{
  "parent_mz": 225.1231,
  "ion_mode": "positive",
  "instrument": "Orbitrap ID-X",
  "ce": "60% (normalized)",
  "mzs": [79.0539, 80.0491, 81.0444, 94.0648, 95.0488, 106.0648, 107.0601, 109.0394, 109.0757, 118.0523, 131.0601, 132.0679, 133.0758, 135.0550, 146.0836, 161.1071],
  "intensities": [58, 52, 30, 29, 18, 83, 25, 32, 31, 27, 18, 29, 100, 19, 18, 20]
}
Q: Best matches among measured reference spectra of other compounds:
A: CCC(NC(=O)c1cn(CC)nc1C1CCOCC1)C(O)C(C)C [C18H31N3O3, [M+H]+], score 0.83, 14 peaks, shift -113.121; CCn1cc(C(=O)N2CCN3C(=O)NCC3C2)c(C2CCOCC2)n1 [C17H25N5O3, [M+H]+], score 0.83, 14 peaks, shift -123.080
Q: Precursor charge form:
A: [M+H]+
Q: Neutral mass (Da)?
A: 224.1161
Q: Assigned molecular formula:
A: C11H16N2O3
Q: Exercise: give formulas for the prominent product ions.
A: 133.0758 C8H9N2+, 106.0648 C7H8N+, 80.0491 C5H6N+
Q: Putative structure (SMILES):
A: CCn1cc(C(=O)O)c(C2CCOCC2)n1
